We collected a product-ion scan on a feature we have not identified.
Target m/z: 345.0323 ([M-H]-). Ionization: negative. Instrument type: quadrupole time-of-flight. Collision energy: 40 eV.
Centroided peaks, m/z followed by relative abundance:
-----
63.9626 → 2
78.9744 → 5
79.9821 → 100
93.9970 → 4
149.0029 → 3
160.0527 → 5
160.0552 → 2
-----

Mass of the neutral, [M-H]- basis: 345.0323 + 1.0073 = 346.0396 Da
Q: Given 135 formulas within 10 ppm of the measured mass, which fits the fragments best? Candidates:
C14H10F4N2O2S -1.0 ppm, 100%
C13H15ClN2O5S +1.6 ppm, 100%
C13H11N6O2PS -1.7 ppm, 100%
C11H14N4O5S2 -2.8 ppm, 100%
C14H10F4N2O2S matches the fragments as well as C11H14N4O5S2; still, the formula is C11H14N4O5S2 (-2.8 ppm, RDBE 7).
Peak-by-peak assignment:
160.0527 C8H6N3O-, loss of C3H7NO4S2
93.9970 CH4NO2S-, loss of C10H9N3O3S
79.9821 H2NO2S-, loss of C11H11N3O3S
78.9744 HNO2S-, loss of C11H12N3O3S
Annotated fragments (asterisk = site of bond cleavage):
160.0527 *NC(=O)c1nc(*)n2ccccc12
93.9970 *CS(N)(=O)=O
79.9821 *S(N)(=O)=O
78.9744 *S(N)(=O)=O
Formula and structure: C11H14N4O5S2; C(=O)(NCCS(N)(=O)=O)c1nc(S(C)(=O)=O)n2ccccc12
